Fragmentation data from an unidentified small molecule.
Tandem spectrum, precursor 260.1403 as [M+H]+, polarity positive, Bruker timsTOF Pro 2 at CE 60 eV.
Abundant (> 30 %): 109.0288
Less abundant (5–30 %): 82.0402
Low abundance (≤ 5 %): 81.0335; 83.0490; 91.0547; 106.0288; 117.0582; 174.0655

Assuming [M+H]+, what neutral mass results? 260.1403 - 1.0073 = 259.1330 Da.
Of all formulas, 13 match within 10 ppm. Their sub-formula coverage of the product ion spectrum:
C11H18FN3O3 -0.8 ppm, 96%
C14H17N3O2 +3.7 ppm, 100%
C9H18ClN7 +7.0 ppm, 96%
C7H14FN9O +9.6 ppm, 100%
Result: C14H17N3O2 (+3.7 ppm, RDBE 8). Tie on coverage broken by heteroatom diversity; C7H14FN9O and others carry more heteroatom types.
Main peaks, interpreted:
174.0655 C9H8N3O+, loss of C5H10O
109.0288 C6H5O2+, loss of C8H13N3
83.0490 C5H7O+, loss of C9H11N3O
82.0402 C3H4N3+, loss of C11H14O2
Final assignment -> N-(1-cyclopentyl-1H-pyrazol-5-yl)-2-methylfuran-3-carboxamide, C14H17N3O2, Cc1occc1C(=O)Nc1ccnn1C1CCCC1
